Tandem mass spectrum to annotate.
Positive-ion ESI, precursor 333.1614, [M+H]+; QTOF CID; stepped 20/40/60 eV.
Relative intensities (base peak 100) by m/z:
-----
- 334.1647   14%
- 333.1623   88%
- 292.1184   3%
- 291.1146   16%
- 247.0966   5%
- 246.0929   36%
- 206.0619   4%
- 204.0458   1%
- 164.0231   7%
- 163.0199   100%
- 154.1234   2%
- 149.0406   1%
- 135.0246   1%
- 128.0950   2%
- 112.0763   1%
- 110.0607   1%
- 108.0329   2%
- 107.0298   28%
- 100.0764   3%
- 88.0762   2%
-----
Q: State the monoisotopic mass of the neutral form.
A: 332.1536
Q: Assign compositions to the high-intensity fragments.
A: 246.0929 C14H13FNO2+, 163.0199 C9H4FO2+, 107.0298 C7H4F+
Q: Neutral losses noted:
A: C4H9NO (morpholine) to 246.0929
Q: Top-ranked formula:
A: C18H21FN2O3
Q: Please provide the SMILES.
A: CC1CN(C(=O)c2cc3cccc(F)c3o2)CC1N1CCOCC1
